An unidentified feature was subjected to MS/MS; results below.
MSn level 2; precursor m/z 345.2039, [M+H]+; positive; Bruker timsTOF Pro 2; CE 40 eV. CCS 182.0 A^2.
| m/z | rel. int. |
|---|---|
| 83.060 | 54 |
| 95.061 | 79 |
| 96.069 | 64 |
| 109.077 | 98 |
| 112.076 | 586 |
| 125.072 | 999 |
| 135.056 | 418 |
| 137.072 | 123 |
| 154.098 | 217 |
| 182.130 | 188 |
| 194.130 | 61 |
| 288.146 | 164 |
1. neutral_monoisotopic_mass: 344.1961
2. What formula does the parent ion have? C17H25N6O2+
3. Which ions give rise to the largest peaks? 288.146 C14H18N5O2+; 182.130 C9H16N3O+; 154.098 C7H12N3O+; 137.072 C7H9N2O+; 135.056 C7H7N2O+; 125.072 C6H9N2O+; 112.076 C6H10NO+; 109.077 C6H9N2+
4. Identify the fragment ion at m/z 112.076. C6H10NO+
5. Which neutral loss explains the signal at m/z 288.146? C3H7N
6. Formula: C17H24N6O2
7. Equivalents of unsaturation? 9
8. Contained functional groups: amide, tertiary amine, morpholine, imidazole, pyrazole
9. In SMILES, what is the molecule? CN1CCOC(CNC(=O)c2n[nH]c3c2CCC3)C1c1cncn1C
